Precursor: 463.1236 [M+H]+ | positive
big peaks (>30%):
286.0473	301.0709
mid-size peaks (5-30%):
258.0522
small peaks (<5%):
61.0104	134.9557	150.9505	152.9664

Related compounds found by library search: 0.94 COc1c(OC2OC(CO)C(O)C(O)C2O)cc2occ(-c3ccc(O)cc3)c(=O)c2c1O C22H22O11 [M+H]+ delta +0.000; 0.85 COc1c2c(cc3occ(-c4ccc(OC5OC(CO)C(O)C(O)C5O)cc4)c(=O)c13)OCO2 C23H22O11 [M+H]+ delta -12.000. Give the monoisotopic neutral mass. 462.1162. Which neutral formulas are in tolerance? C24H25ClFO4P (0.0 ppm), C22H22O11 (+0.2 ppm), C17H32Cl2N2O4S2 (-3.7 ppm); 187 CHNOPSFCl formulas within 5 ppm. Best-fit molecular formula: C22H22O11. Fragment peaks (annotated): 301.0709 C16H13O6+, 286.0473 C15H10O6+, 258.0522 C14H10O5+. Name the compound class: Phenylpropanoids and polyketides / Flavonoids. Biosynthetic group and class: Shikimates and Phenylpropanoids / Flavonoids. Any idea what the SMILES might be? COc1ccc(-c2cc(=O)c3c(O)cc(OC4OC(CO)C(O)C(O)C4O)cc3o2)cc1O. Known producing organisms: Ferulopsis hystrix, Galium verum, among others. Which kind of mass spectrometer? Orbitrap ID-X. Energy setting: NCE 60%.
